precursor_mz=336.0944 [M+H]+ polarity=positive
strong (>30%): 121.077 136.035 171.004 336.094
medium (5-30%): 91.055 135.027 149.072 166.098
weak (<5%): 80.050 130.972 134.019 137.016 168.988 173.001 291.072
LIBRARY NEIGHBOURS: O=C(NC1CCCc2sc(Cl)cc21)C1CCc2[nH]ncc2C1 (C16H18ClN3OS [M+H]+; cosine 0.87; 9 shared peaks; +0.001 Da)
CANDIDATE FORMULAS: C9H9F4N9O (+1.5 ppm), C13H13N5O6 (+1.6 ppm), C16H18ClN3OS (+3.6 ppm), C13H14ClN7O2 (-7.8 ppm), C15H17ClF3NO2 (-8.6 ppm); 82 CHNOPSFCl formulas within 10 ppm
FORMULA: C16H18ClN3OS
FRAGMENTS: 171.004 C8H8ClS+; 166.098 C8H12N3O+; 149.072 C8H9N2O+; 136.035 C8H8S+; 135.027 C8H7S+; 130.972 C5H4ClS+; 121.077 C7H9N2+
GROUPS: amide, thiophene, pyrimidine, aryl chloride
SMILES: Cc1nccc(CCC(=O)NC2CCCc3sc(Cl)cc32)n1
INSTRUMENT: Bruker timsTOF Pro 2
COLLISION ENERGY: stepped 20/40/60 eV
CCS: 171.1
